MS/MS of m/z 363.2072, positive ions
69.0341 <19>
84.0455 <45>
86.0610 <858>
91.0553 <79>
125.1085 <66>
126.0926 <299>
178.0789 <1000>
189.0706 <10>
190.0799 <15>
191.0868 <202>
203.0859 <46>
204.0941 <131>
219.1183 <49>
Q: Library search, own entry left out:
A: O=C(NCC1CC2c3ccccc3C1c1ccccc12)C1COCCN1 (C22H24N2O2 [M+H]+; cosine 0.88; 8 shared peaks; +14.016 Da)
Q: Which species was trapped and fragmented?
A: [M+H]+
Q: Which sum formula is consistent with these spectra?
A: C23H26N2O2
Q: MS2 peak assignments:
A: 178.0789 C14H10+, 126.0926 C7H12NO+, 86.0610 C4H8NO+
Q: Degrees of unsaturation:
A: 12
Q: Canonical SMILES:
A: c1ccc2c(c1)C1c3ccccc3C2CC1CNC(=O)CCCNC(C)=O
Q: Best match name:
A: 4-acetamido-N-({tetracyclo[6.6.2.0^{2,7}.0^{9,14}]hexadeca-2,4,6,9,11,13-hexaen-15-yl}methyl)butanamide
Q: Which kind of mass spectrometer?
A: Bruker timsTOF Pro 2
Q: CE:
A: 60 eV
Q: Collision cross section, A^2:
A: 191.3
